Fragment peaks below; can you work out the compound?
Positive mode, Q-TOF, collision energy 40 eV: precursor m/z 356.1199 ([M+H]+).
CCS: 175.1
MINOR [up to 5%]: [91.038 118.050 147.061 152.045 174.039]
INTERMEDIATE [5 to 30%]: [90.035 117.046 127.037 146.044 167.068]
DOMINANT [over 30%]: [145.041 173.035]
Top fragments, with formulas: 173.035 C9H5N2O2+; 167.068 C10H9F2+; 147.061 C10H8F+; 127.037 C7H5F2+
Based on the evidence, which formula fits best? C19H15F2N3O2
Substructures: amide; benzene ring; aryl fluoride
Translate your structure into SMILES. O=C(c1n[nH]c(=O)c2ccccc12)N1CC(Cc2ccc(F)c(F)c2)C1
